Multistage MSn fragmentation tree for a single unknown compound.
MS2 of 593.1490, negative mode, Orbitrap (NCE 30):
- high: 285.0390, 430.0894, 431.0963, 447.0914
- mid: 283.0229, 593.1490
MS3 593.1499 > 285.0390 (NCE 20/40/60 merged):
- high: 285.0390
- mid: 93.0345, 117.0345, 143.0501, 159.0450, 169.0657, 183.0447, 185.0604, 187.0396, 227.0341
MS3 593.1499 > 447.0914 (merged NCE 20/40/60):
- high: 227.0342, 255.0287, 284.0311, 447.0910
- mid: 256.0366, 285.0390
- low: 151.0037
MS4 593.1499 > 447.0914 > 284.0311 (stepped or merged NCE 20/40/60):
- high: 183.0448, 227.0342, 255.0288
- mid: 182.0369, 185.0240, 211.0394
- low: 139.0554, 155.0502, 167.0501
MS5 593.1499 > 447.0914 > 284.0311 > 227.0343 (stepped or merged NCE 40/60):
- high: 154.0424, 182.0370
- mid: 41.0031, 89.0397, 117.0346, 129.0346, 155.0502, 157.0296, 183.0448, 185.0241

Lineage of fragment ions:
C27H29O15- -(C12H20O9)-> C15H9O6-
C27H29O15- -(C6H10O4)-> C21H19O11- -(C6H11O5)-> C15H8O6-
1. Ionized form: [M-H]-
2. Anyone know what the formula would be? C27H30O15
3. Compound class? Phenylpropanoids and polyketides > Flavonoids > Flavonoid glycosides
4. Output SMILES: CC1OC(Oc2cc(O)c3c(=O)c(OC4OC(CO)C(O)C(O)C4O)c(-c4ccc(O)cc4)oc3c2)C(O)C(O)C1O
5. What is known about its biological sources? Vicia faba, Arabidopsis thaliana, Sinocrassula indica, among others
